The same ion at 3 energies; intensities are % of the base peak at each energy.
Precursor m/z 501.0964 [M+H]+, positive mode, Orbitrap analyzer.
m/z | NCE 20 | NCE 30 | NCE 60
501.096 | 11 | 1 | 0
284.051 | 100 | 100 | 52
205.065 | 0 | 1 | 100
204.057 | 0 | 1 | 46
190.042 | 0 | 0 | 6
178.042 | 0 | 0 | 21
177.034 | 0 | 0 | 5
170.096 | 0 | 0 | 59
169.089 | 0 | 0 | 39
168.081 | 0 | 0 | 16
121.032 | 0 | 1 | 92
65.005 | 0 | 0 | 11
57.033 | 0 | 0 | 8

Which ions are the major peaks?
284.051 C13H15ClNO2S+, 204.057 C12H11ClN+, 178.042 C10H9ClN+, 170.096 C12H12N+, 168.081 C12H10N+, 121.032 C4H9O2S+, 65.005 CH5OS+
What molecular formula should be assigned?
C21H20ClF3N4O3S
Proposed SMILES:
CS(=O)(=O)CCCn1c(Cn2c(=O)n(CC(F)(F)F)c3ccncc32)cc2cc(Cl)ccc21
Exam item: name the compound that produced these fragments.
Rilematovir
